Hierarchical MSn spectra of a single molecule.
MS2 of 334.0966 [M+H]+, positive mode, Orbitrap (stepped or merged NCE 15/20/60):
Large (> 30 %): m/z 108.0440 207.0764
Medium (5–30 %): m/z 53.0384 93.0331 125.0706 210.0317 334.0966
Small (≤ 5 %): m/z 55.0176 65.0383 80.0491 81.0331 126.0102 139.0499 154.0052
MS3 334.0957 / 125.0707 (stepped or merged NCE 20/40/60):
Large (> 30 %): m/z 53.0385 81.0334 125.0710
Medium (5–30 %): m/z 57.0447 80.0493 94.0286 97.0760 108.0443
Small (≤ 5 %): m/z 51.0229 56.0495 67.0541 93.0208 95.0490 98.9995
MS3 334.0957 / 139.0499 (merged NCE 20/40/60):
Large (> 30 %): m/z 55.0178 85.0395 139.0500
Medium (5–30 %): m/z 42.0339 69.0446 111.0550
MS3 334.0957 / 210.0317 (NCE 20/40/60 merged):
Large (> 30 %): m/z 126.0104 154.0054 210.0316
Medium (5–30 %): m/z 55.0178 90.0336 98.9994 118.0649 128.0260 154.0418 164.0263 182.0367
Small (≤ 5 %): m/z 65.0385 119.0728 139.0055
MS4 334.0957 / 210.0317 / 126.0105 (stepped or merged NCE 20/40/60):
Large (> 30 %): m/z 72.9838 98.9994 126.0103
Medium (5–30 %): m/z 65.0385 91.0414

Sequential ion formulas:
C16H17ClN3O3+, minus C10H8ClNO2 gives C6H9N2O+
C16H17ClN3O3+, minus C10H10ClNO gives C6H7N2O2+
C16H17ClN3O3+, minus C6H8N2O gives C10H9ClNO2+, minus C4H4O2 gives C6H5ClN+
What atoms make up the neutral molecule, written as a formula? C16H16ClN3O3
Resolved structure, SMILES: CC(=NNC(=O)CCC(=O)Nc1ccccc1Cl)c1ccco1
Library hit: N-(2-chlorophenyl)-4-{2-[1-(2-furyl)ethylidene]hydrazino}-4-oxobutanamide
